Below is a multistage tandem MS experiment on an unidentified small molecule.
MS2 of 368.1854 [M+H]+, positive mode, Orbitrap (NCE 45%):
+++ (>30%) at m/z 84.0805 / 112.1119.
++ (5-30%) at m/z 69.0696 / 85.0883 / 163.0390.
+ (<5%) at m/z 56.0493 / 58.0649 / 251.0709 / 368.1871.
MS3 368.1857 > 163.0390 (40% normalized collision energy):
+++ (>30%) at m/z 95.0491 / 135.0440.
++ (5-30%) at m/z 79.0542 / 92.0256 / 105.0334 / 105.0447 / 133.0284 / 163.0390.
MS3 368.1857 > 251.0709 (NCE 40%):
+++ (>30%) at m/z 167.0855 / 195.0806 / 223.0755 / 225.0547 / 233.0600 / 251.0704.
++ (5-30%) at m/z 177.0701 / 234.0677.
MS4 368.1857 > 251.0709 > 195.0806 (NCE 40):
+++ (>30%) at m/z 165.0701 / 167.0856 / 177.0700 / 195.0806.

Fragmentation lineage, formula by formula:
C22H26NO4+ -(C13H19NO)-> C9H7O3+
C22H26NO4+ -(C6H15NO)-> C16H11O3+ -(C2O2)-> C14H11O+
Neutral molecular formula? C22H25NO4
Suggested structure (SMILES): COC(=O)c1ccccc1C(=O)c1ccc(OCCN2CCCCC2)cc1
Identify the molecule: Pitofenone
